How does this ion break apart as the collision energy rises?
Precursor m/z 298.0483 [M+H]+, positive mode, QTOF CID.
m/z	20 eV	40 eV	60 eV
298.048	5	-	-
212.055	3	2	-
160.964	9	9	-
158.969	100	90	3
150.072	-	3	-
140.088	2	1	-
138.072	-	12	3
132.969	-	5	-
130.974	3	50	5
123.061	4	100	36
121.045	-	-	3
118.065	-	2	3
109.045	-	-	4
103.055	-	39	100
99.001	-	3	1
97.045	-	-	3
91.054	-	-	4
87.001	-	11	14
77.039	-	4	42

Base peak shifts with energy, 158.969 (C4H3N2OS2+) first, then 103.055 (C8H7+) at the top of the ramp.
1. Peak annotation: 158.969 C4H3N2OS2+, 138.072 C8H9FN+, 130.974 C3H3N2S2+, 123.061 C8H8F+, 103.055 C8H7+, 87.001 C2H3N2S+, 77.039 C6H5+
2. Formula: C12H12FN3OS2
3. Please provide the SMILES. O=C(CSc1nncs1)NCCc1ccccc1F
